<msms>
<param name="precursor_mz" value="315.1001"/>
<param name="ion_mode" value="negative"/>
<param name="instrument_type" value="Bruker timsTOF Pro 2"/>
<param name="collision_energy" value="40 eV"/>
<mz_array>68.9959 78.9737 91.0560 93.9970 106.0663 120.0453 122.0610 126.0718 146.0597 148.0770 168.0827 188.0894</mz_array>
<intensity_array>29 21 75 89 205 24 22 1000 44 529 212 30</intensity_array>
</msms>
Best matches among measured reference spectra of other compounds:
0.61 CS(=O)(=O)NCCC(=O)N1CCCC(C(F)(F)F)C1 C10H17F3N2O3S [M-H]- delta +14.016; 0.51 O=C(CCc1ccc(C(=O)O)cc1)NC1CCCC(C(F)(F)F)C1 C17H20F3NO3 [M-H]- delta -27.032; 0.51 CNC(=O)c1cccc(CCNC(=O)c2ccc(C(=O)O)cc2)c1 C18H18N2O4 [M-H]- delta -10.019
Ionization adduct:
[M-H]-
Formula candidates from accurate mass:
C13H23ClF2O2S (-0.5 ppm), C15H21ClO5 (-1.2 ppm), C11H19F3N2O3S (+1.7 ppm); 57 CHNOPSFCl formulas within 10 ppm
What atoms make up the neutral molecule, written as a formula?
C11H19F3N2O3S
Annotated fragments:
168.0827 C9H11FNO-; 148.0770 C9H10NO-; 126.0718 C7H9FN-
Substructures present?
amide; sulfonamide; piperidine; trifluoromethyl
Elucidated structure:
CC1C(C(F)(F)F)CCCN1C(=O)CCNS(C)(=O)=O
